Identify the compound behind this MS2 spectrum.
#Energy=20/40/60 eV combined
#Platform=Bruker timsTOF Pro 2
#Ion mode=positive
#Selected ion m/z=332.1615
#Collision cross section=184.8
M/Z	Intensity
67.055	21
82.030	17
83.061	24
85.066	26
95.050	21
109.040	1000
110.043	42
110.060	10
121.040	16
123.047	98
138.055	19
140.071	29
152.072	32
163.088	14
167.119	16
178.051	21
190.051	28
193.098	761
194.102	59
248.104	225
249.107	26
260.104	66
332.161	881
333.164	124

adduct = [M+H]+
formula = C17H21N3O4
smiles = COc1ccc(O)c(NC(=O)c2cnn(C3CCOCC3)c2C)c1
